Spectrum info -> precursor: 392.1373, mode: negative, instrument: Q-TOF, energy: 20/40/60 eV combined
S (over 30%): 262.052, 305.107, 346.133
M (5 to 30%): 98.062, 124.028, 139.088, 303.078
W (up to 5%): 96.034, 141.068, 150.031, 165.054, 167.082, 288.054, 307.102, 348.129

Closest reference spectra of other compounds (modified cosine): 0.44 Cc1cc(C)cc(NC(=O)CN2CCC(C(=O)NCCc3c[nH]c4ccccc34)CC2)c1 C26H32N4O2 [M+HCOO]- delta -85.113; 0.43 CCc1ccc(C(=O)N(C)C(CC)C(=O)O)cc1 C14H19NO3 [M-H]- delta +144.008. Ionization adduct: [M+HCOO]-. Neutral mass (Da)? 347.1401. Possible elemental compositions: C18H22ClN3O2 (-2.8 ppm), C13H24F3NO4S (+3.7 ppm), C13H19F2N5O4 (-4.1 ppm); 63 CHNOPSFCl formulas within 10 ppm. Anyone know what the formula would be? C18H22ClN3O2. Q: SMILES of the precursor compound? Cc1noc(C(C)C)c1NC(=O)NC1CC(c2ccc(Cl)cc2)C1. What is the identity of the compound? 1-[3-methyl-5-(propan-2-yl)-1,2-oxazol-4-yl]-3-[(1r,3r)-3-(4-chlorophenyl)cyclobutyl]urea.
